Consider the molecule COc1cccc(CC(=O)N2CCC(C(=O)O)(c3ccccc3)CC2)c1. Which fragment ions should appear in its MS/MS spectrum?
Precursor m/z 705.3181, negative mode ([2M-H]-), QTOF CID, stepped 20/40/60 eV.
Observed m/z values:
mz        rel. int. assignment
121.066   6         C8H9O-
147.044   4         C9H7O2-
162.092   6         C10H12NO-
308.166   100       C20H22NO2-
352.155   42        C21H22NO4-
Ion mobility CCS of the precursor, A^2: 265.8
